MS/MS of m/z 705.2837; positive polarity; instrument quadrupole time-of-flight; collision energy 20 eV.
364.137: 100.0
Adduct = [2M+Na]+
Neutral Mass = 341.1488
Formula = C17H19N5O3
